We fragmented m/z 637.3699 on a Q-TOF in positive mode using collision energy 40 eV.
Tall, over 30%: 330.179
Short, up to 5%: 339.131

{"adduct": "[2M+Na]+", "formula": "C16H25N3O3"}
